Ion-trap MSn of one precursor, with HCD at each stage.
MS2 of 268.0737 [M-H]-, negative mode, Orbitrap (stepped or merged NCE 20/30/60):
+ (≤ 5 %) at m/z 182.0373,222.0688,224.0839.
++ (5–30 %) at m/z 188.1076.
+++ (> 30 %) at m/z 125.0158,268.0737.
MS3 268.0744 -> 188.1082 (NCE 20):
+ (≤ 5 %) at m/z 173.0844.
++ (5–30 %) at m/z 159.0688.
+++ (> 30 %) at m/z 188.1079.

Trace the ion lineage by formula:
C13H15ClNO3- -(CHClO2)-> C12H14NO-
Q: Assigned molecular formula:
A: C13H16ClNO3
Q: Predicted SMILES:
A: CCC(C(=O)O)N(C)C(=O)c1ccc(C)cc1Cl
